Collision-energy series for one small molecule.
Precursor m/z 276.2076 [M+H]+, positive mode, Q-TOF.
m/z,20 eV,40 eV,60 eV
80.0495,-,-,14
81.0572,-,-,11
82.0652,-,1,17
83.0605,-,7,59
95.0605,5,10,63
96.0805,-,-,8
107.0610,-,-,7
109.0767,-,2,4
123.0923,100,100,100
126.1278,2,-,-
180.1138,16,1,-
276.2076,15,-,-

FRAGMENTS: 180.1138 C9H14N3O+, 123.0923 C7H11N2+, 83.0605 C4H7N2+, 82.0652 C5H8N+, 81.0572 C5H7N+, 80.0495 C5H6N+
FORMULA: C16H25N3O
SMILES: Cn1cc(C(C)(C)C(=O)N2CC(C)(C)C2C2CC2)cn1
